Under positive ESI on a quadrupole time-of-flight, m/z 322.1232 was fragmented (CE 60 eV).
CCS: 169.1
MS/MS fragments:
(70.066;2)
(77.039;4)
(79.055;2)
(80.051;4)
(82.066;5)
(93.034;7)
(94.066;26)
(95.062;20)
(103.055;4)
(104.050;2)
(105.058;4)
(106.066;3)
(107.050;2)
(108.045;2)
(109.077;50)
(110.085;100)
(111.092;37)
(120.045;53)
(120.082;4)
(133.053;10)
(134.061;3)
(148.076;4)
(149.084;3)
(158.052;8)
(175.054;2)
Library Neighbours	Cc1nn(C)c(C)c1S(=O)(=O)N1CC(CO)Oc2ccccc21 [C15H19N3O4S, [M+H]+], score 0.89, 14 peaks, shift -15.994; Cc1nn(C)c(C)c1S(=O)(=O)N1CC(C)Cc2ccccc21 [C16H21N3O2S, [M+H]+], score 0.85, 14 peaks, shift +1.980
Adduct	[M+H]+
Candidate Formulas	C15H19N3O3S (+3.8 ppm), C9H20N7O2PS (+7.0 ppm), C16H20NO4P (+9.1 ppm); 53 CHNOPSFCl formulas within 10 ppm
Formula	C15H19N3O3S
Precursor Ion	C15H20N3O3S+
Fragments	148.076 C9H10NO+, 133.053 C8H7NO+, 120.045 C7H6NO+, 111.092 C6H11N2+, 110.085 C6H10N2+, 109.077 C6H9N2+, 94.066 C6H8N+, 93.034 C6H5O+
Diagnostic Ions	77.039 = phenyl
Smiles	Cc1nn(C)c(C)c1S(=O)(=O)N1CC(C)Oc2ccccc21
